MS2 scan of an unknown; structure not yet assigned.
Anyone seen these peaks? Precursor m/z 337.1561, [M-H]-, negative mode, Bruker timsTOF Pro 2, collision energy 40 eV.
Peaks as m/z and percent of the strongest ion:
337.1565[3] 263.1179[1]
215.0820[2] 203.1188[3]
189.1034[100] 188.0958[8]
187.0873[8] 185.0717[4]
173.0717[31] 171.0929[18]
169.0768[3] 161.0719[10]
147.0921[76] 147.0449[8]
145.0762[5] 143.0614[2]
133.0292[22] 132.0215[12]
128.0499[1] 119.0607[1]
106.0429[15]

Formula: C20H22N2O3
Smiles: COc1ccccc1CC(=O)N1CCCc2c(NC(C)=O)cccc21
